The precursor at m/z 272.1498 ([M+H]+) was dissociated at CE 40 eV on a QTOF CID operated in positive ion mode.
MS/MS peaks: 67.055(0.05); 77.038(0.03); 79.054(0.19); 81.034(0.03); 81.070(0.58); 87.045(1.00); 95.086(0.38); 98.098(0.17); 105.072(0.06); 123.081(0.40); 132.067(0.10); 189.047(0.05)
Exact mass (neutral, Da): 271.1420
Best-matching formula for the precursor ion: C13H22NO5+
Which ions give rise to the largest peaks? 123.081 C8H11O+, 87.045 C4H7O2+, 81.070 C6H9+
Fragment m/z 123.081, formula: C8H11O+
m/z 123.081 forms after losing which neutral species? C5H11NO4
Molecular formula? C13H21NO5
Functional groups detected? carboxylic acid, amide
Candidate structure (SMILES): O=C(O)CC1(NC(=O)C2COCCO2)CCCCC1
